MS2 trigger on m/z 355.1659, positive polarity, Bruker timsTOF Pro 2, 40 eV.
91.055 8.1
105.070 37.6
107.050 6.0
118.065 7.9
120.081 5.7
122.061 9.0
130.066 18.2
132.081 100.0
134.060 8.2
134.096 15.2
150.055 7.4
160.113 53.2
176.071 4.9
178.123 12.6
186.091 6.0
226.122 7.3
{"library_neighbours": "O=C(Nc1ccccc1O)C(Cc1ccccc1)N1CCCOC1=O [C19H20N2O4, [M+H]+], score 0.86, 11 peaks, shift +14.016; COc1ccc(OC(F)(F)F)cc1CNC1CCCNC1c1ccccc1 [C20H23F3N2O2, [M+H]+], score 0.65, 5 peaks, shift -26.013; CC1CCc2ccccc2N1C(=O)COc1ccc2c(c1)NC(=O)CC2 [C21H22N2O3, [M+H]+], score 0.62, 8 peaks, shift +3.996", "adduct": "[M+H]+", "neutral_mass": "354.1580", "formula": "C20H22N2O4", "smiles": "Cc1ccc(O)c(NC(=O)C(Cc2ccccc2)N2CCCOC2=O)c1"}
